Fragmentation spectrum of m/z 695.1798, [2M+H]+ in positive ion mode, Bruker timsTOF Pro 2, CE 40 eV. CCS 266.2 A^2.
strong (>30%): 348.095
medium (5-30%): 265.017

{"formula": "C17H18ClN3OS", "smiles": "O=C(c1cnc(-c2ccccc2Cl)s1)N1CCN2CCC1CC2"}
